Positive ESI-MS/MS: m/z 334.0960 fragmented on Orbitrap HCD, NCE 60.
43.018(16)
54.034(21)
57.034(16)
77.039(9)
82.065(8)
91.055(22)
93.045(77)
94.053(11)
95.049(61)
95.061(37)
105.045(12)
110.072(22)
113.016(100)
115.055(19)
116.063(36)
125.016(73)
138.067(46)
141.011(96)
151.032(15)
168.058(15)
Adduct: [M+H]+
Formula: C16H16ClN3O3
Fragments: 141.011 C7H6ClO+, 113.016 C6H6Cl+, 93.045 C5H5N2+
Diagnostic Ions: 125.016 = chlorobenzyl
Smiles: CCC(NC(=O)c1ccnc(C)n1)(C(=O)O)c1ccc(Cl)cc1
